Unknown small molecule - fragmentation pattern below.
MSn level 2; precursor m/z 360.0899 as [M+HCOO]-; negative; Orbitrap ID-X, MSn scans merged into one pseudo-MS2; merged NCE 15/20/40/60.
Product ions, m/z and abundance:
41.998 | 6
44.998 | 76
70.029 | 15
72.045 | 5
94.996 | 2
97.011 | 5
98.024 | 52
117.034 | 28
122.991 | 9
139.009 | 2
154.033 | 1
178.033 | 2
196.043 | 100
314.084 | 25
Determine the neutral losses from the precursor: CH2O2 (formic acid from the adduct) to 314.084. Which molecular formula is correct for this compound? C17H17NO3S. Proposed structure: c1cccc2cc(C(C)(O)CNC(=O)Cc3ccsc3)oc12.
